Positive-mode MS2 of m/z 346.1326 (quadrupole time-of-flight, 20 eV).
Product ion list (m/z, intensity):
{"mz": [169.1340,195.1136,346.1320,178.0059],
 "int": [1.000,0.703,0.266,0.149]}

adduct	[M+H]+
formula	C18H20ClN3O2
smiles	O=C(c1cc2ccc(Cl)cc2[nH]1)N1CCC(N2CCCC2=O)CC1
